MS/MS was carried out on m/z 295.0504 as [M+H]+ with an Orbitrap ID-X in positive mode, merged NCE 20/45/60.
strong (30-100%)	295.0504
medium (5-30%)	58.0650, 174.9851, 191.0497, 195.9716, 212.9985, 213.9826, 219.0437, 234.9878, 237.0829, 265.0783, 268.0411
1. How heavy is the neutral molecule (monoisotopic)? 294.0439
2. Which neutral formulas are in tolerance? C12H11F4O2P (-0.5 ppm), C11H16ClFN2S2 (+1.3 ppm), C8H17ClFO6P (-1.4 ppm), C10H18Cl2F2OS (+2.6 ppm), C13H12Cl2N4 (-2.6 ppm); 37 CHNOPSFCl formulas within 5 ppm
3. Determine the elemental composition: C13H12Cl2N4
4. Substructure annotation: benzene ring; pyrimidine; aryl chloride
5. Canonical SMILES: Nc1nc(NC2CC2)cc(-c2cccc(Cl)c2Cl)n1
